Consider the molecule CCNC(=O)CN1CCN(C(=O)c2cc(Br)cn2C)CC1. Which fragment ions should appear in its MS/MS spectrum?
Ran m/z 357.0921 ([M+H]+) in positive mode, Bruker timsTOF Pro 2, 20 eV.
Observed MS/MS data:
> 30 % | 99.092 [C5H11N2+] 170.129 [C8H16N3O+] 185.956 [C6H5BrNO+] 198.124 [C9H16N3O2+] 284.039 [C11H15BrN3O+] 357.093 [C14H22BrN4O2+]
5–30 % | 154.134 [C8H16N3+]
≤ 5 % | 125.070 [C6H9N2O+] 228.996 [C8H10BrN2O+]
